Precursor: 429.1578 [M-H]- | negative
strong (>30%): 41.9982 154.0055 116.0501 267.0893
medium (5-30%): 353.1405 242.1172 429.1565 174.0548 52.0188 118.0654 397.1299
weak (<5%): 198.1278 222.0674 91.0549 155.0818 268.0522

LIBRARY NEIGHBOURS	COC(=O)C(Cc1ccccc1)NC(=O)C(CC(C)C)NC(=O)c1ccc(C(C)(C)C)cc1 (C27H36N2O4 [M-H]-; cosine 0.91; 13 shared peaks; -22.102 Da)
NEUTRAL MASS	430.1659
FORMULA	C23H27ClN2O4
PRECURSOR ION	C23H26ClN2O4-
SMILES	COC(=O)C(Cc1ccccc1)NC(=O)C(CC(C)C)NC(=O)c1ccc(Cl)cc1
INSTRUMENT	Orbitrap ID-X, MSn scans merged into one pseudo-MS2
COLLISION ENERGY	NCE 20/30/40/60 merged
